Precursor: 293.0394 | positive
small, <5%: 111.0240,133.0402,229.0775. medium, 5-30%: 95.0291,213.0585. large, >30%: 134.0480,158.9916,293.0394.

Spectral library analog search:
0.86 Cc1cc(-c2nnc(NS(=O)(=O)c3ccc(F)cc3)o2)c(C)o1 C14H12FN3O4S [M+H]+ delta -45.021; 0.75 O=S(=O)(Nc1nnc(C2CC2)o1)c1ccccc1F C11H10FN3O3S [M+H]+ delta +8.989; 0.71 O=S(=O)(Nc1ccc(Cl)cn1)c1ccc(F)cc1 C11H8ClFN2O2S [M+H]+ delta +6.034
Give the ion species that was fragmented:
[M+H]+
Possible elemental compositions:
C13H9FN2O3S (+1.1 ppm), C8H12F4N2OS2 (-2.0 ppm), C10H10F2N2O4S (-2.8 ppm), C8H12N4O4S2 (+7.3 ppm); 69 CHNOPSFCl formulas within 10 ppm
Formula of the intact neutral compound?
C13H9FN2O3S
Exam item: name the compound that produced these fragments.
N-(1,2-benzoxazol-3-yl)-2-fluorobenzene-1-sulfonamide
Which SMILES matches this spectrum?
O=S(=O)(Nc1noc2ccccc12)c1ccccc1F
Instrument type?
Bruker timsTOF Pro 2
CE:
20 eV
Collision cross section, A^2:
156.4
